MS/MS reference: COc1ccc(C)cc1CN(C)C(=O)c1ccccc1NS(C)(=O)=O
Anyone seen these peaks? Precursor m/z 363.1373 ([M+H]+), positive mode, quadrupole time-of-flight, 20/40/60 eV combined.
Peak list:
135.0810 100
105.0701 65
79.0542 13
77.0386 10
103.0545 9
107.0855 5
Collision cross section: 175.1
